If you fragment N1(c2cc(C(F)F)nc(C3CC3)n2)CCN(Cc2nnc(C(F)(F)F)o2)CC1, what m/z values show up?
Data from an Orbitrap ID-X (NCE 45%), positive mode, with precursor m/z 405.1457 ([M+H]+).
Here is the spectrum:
56.0494 3% "C3H6N+",
82.0649 18% "C5H8N+",
186.0837 7% "C8H10F2N3+",
198.0837 2% "C9H10F2N3+",
199.0916 4%,
212.0994 100% "C10H12F2N3+",
238.1151 76% "C12H14F2N3+",
267.1417 84% "C13H17F2N4+",
294.1527 8%,
405.1457 28% "C16H18F5N6O+"
